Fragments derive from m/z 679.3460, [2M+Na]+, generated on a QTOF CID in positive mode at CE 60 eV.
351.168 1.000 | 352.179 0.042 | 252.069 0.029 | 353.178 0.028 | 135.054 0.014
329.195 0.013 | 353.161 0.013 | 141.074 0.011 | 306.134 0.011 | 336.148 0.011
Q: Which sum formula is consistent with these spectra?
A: C19H24N2O3
Q: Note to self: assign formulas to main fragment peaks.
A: 351.168 C19H24N2NaO3+
Q: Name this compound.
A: 4-ethyl-N-[(2-methoxynaphthalen-1-yl)methyl]morpholine-2-carboxamide
Q: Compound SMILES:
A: CCN1CCOC(C(=O)NCc2c(OC)ccc3ccccc23)C1
